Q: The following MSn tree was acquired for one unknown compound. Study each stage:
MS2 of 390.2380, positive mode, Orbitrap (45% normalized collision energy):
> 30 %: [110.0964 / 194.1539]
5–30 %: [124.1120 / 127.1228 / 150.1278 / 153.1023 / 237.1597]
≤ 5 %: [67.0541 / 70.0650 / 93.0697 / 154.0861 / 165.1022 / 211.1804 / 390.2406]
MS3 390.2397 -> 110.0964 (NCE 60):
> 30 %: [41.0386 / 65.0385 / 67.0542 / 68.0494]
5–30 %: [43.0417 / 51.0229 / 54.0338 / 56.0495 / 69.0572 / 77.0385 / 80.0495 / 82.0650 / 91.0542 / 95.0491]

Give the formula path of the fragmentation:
C21H32N3O4+ -(C14H20N2O4)-> C7H12N+
1. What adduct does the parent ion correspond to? [M+H]+
2. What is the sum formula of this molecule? C21H31N3O4
3. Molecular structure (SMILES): C1COCCC1N1C2CCC1CC(NC(=O)Nc1cccc(OC)c1OC)C2
